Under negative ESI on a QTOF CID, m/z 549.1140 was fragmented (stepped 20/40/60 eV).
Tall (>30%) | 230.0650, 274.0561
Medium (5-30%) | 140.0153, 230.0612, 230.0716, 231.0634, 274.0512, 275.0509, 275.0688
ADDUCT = [2M-H]-
NEUTRAL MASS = 275.0616
FORMULA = C14H13NO3S
FRAGMENTS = 230.0650 C13H12NOS-, 140.0153 C9H2NO-
SMILES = Cc1cscc1C(=O)NCc1ccc(C(=O)O)cc1
